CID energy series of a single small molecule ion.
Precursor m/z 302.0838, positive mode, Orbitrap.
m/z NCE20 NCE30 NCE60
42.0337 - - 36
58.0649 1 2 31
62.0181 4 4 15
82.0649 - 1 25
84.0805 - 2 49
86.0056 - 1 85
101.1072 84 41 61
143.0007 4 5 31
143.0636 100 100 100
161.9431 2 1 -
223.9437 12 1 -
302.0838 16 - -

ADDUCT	[M+H]+
FORMULA	C11H16ClN5OS
SMILES	CN1CCN(C(=S)NC(=O)c2nn(C)cc2Cl)CC1
